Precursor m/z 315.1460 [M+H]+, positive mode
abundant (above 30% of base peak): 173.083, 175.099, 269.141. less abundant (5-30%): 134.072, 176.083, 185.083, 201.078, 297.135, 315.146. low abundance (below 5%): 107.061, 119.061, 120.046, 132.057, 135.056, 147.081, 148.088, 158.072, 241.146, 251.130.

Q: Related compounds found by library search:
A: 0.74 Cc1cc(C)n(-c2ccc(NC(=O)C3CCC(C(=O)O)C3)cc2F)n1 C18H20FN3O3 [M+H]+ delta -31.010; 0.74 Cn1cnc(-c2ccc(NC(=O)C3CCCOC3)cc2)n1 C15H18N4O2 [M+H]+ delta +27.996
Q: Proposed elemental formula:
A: C16H18N4O3
Q: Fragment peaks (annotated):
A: 269.141 C15H17N4O+; 201.078 C10H9N4O+; 185.083 C10H9N4+; 175.099 C9H11N4+; 173.083 C9H9N4+
Q: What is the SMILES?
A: Cc1n[nH]c(-c2ccc(NC(=O)C3CCC(C(=O)O)C3)cc2)n1
Q: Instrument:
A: Bruker timsTOF Pro 2
Q: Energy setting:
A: 40 eV
Q: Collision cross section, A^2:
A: 181.1
